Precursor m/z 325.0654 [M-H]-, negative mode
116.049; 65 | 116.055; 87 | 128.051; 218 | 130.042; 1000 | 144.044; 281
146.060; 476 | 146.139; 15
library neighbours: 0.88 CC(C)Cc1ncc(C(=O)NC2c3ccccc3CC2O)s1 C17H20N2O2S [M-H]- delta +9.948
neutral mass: 326.0725
candidate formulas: C17H14N2O3S (+0.5 ppm), C10H19F4O3PS (-0.6 ppm), C8H13F2N6O4P (+7.0 ppm), C14H18N2O3S2 (-9.8 ppm); 87 CHNOPSFCl formulas within 10 ppm
formula: C17H14N2O3S
name: 2-(furan-2-yl)-N-[(1S,2R)-2-hydroxy-2,3-dihydro-1H-inden-1-yl]-1,3-thiazole-5-carboxamide
smiles: O=C(NC1c2ccccc2CC1O)c1cnc(-c2ccco2)s1
instrument: Bruker timsTOF Pro 2
collision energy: 60 eV
ccs: 189.5
